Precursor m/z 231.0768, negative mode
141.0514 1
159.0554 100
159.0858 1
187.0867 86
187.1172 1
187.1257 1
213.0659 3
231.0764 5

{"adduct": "[M-H]-", "neutral_mass": "232.0848", "candidate_formulas": "C9H16ClF3O (-0.4 ppm), C6H13N6O2P (+1.4 ppm), C10H14F2N2S (-2.2 ppm), C12H12N2O3 (-3.1 ppm); 8 CHNOPSFCl formulas within 5 ppm", "formula": "C12H12N2O3", "precursor_ion": "C12H11N2O3-", "smiles": "Cc1nc2ccccc2c(=O)n1C(C)C(=O)O", "instrument": "Orbitrap ID-X", "collision_energy": "20% (normalized)"}
